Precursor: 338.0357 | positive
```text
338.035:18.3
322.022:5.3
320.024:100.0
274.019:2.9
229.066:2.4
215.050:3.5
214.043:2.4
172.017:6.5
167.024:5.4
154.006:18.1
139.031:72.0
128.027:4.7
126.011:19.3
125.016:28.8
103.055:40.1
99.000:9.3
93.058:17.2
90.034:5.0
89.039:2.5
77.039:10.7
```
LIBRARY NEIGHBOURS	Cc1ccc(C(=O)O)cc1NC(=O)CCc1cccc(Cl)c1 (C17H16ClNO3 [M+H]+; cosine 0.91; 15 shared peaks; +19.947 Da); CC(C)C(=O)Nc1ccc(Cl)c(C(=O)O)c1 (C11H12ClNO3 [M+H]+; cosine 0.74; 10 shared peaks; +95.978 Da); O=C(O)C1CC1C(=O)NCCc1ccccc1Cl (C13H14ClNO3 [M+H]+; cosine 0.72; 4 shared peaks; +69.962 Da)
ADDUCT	[M+H]+
FORMULA	C16H13Cl2NO3
SMILES	O=C(CCc1cccc(Cl)c1)Nc1ccc(Cl)c(C(=O)O)c1
INSTRUMENT	Bruker timsTOF Pro 2
COLLISION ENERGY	stepped 20/40/60 eV
